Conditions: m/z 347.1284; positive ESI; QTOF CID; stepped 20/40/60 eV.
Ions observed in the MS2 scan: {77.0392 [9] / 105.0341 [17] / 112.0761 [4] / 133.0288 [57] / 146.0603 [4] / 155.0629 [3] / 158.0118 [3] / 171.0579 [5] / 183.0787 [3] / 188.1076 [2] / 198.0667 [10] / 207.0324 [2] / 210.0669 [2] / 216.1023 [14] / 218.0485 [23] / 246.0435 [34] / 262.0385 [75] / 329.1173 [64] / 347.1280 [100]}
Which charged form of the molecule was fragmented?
[M+H]+
Monoisotopic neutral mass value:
346.1197
The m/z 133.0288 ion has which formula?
C8H5O2+
Which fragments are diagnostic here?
105.0341 = benzoyl, 77.0392 = phenyl
Elemental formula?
C17H19ClN4O2
Sum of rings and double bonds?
10
Structural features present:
amide; benzene ring; piperidine; pyrazole; aryl chloride
SMILES:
N1(C(=O)c2cccc(C(=O)Nc3nn(C)cc3Cl)c2)CCCCC1
